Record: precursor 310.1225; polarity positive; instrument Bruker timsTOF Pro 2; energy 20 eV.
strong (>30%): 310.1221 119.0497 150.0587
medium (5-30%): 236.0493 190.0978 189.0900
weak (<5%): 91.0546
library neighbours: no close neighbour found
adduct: [M+H]+
formula: C14H19N3O3S
fragments: 236.0493 C10H10N3O2S+; 190.0978 C10H12N3O+; 150.0587 C5H12NO2S+
name: N-{[5-(2-methylphenyl)-1,2,4-oxadiazol-3-yl]methyl}butane-1-sulfonamide
smiles: CCCCS(=O)(=O)NCc1noc(-c2ccccc2C)n1
